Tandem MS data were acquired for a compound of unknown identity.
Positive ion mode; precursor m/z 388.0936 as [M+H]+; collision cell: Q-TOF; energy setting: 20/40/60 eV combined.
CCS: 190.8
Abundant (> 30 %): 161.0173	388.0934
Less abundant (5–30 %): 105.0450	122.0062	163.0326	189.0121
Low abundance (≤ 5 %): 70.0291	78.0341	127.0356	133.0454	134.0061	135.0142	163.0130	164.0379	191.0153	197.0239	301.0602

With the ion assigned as [M+H]+, the free molecule has mass 388.0936 - 1.0073 = 387.0863.
Formula: C19H15F2N3O2S, +2.6 ppm, RDBE 13 (one of 169 candidates at 10 ppm).
Assign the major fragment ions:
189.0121 C9H5N2OS+, loss of C10H11F2NO
163.0326 C8H7N2S+, loss of C11H9F2NO2
161.0173 C8H5N2S+, loss of C11H11F2NO2
Annotated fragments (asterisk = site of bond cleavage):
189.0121 *C(=O)c1cnc(-c2ccccn2)s1
163.0326 *c1cnc(-c2ccccn2)s1
161.0173 *c1cnc(-c2ccccn2)s1
Annotation: O=C(c1cnc(-c2ccccn2)s1)N1CCOC(c2ccc(F)cc2F)C1, C19H15F2N3O2S
